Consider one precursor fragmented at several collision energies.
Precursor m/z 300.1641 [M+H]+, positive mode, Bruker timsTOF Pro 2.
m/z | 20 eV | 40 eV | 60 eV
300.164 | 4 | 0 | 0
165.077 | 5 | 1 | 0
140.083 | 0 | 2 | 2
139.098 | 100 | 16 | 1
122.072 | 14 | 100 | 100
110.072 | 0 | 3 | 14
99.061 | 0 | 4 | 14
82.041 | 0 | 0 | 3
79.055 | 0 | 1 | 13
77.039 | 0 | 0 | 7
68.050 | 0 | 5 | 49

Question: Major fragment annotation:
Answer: 99.061 C6H8F+, 68.050 C4H6N+
Question: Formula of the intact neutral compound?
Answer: C13H19F2N5O
Question: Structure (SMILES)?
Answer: c1(CNC(=O)NC2CCC(F)(F)CC2)nc(C2CC2)n[nH]1
